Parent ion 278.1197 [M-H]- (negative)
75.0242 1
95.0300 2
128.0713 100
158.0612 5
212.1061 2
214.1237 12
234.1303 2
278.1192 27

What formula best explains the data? C15H18FNO3
Assign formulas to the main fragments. 214.1237 C14H16NO-, 158.0612 C10H8NO-, 128.0713 C6H10NO2-
Best-matching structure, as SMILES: CC(C(=O)N1CCCCC1C(=O)O)c1ccccc1F
MS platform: Bruker timsTOF Pro 2
Energy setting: stepped 20/40/60 eV
Collision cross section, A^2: 166.6
